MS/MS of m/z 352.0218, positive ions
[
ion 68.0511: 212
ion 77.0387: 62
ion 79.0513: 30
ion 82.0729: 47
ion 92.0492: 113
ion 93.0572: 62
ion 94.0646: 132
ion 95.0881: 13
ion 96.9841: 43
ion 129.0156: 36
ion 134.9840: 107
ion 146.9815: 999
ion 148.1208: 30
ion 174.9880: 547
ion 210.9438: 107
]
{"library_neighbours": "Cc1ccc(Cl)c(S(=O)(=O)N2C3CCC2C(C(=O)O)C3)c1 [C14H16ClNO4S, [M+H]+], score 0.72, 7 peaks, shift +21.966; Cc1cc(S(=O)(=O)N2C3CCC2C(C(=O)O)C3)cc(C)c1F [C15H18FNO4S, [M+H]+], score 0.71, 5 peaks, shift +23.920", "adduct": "[M+H]+", "candidate_formulas": "C13H12ClF2NO4S (+0.5 ppm), C11H11F2N3O4S2 (-3.9 ppm), C8H6F5N3O7 (+5.5 ppm); 128 CHNOPSFCl formulas within 10 ppm", "formula": "C13H12ClF2NO4S", "fragments": "210.9438 C6H2ClF2O2S+; 146.9815 C6H2ClF2+; 94.0646 C6H8N+; 92.0492 C6H6N+; 68.0511 C4H6N+", "smiles": "O=C(O)C1CC2CCC1N2S(=O)(=O)c1c(Cl)ccc(F)c1F", "instrument": "Bruker timsTOF Pro 2", "collision_energy": "60 eV", "ccs": "162.0"}
